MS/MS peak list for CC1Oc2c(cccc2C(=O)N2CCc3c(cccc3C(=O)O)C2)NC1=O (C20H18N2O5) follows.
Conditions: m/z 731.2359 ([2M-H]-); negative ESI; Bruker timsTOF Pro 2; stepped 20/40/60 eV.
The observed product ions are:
above 30% of base peak at m/z 365.114.
5-30% at m/z 160.041 321.124.
below 5% at m/z 249.103 303.114.
Collision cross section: 256.4
